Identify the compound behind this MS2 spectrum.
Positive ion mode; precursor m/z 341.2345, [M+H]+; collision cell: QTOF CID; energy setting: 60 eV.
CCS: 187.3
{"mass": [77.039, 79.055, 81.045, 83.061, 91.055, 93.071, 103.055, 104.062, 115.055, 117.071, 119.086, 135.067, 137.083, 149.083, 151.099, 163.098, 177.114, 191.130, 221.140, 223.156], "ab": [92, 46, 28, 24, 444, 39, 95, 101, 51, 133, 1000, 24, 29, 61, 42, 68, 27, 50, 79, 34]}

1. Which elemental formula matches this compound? C20H28N4O
2. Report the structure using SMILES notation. Cc1cccc(CN(C)c2cc(N3CCCC(CO)C3)ncn2)c1C
